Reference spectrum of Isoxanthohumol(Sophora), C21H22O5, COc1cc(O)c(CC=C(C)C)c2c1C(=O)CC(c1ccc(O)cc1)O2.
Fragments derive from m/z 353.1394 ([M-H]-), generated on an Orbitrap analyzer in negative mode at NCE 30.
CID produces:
strong (>30%): 119.0501 [C8H7O-] 233.0812 [C13H13O4-]
medium (5-30%): 165.0919 [C10H13O2-] 189.0919 [C12H13O2-] 218.0579 [C12H10O4-] 353.1378 [C21H21O5-]
weak (<5%): 133.0658 [C9H9O-] 251.0918
